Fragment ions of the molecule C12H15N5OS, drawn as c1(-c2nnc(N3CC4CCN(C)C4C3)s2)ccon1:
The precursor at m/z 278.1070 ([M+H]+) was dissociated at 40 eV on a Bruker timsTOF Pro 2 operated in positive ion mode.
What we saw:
82.0661 17
94.0659 14
95.0736 16
108.0818 15
110.0971 100
114.0251 8
151.9924 11
169.0189 8
181.0184 46
195.0341 12
235.0663 7
278.1082 9
CCS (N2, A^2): 161.3
